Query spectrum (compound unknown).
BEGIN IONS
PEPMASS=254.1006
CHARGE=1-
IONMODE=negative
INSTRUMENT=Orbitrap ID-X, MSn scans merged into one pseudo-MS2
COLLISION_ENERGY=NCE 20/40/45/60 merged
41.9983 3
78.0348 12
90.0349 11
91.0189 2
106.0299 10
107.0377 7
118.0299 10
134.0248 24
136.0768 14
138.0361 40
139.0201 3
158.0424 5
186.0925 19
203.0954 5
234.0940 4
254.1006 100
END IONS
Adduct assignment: [M-H]-
Which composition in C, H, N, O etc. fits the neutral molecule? C13H15F2NO2
Top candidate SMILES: O=C(Nc1ccc(OC(F)F)cc1)C1CCCC1
